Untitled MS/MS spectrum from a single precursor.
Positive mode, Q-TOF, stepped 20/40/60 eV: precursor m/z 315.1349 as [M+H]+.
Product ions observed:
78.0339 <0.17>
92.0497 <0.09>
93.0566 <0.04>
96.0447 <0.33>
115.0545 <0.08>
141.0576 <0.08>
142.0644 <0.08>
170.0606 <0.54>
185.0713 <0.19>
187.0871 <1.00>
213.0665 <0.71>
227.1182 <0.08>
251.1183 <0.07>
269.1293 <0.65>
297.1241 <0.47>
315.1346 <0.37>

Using [M+H]+, the arithmetic 315.1349 - 1.0073 gives 314.1276 Da for M.
Candidates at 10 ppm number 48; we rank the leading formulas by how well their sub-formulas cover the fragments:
C17H18N2O4 +3.1 ppm, 97%
C8H20FN6O4P +2.7 ppm, 90%
C9H20ClFN6O3 +2.2 ppm, 75%
C10H15FN8O3 +8.0 ppm, 71%
C15H15FN6O -4.8 ppm, 57%
Fragment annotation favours C17H18N2O4, with a +3.1 ppm error and RDBE of 10.
Breaking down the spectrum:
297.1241 C17H17N2O3+, loss of water (H2O)
269.1293 C16H17N2O2+, loss of formic acid (or H2O + CO) (CH2O2)
213.0665 C12H9N2O2+, loss of C5H10O2
187.0871 C11H11N2O+, loss of C6H8O3
185.0713 C11H9N2O+, loss of C6H10O3
170.0606 C11H8NO+, loss of C6H11NO3
96.0447 C5H6NO+, loss of C12H13NO3
Pieces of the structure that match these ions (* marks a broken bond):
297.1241 *C(=O)C(C)(C)CC(=O)Nc1cccc(Oc2ccccn2)c1
269.1293 *C(C)(C)CC(=O)Nc1cccc(Oc2ccccn2)c1
213.0665 *C(=O)Nc1cccc(Oc2ccccn2)c1
187.0871 *Nc1cccc(Oc2ccccn2)c1
Solution: 2,2-dimethyl-3-{[3-(pyridin-2-yloxy)phenyl]carbamoyl}propanoic acid (C17H18N2O4), SMILES CC(C)(CC(=O)Nc1cccc(Oc2ccccn2)c1)C(=O)O.
